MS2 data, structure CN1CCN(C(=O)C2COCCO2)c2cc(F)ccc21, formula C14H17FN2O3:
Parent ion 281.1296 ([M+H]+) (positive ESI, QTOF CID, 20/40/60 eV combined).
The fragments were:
87.0444 57
151.0675 34
152.0749 38
165.0832 14
166.0906 36
167.0986 100
191.0983 6
281.1303 12
